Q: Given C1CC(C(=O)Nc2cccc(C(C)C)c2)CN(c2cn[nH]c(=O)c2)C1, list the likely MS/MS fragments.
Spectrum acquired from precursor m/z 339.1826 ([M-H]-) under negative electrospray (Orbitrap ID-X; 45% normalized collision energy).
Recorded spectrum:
| mass | Abund % |
| :--- | :--- |
| 41.998 | 23 |
| 83.024 | 15 |
| 134.097 | 84 |
| 136.051 | 100 |
| 192.076 | 14 |
